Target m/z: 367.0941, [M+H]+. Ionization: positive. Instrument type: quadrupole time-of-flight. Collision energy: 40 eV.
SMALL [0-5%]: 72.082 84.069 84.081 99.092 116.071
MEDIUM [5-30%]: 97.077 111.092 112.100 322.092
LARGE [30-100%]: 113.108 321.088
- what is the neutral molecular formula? C14H17F3N2O4S
- MS2 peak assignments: 321.088 C13H16F3N2O2S+; 113.108 C6H13N2+; 112.100 C6H12N2+; 111.092 C6H11N2+; 97.077 C5H9N2+
- In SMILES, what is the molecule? CC(C(=O)O)N1CCN(S(=O)(=O)c2ccc(C(F)(F)F)cc2)CC1
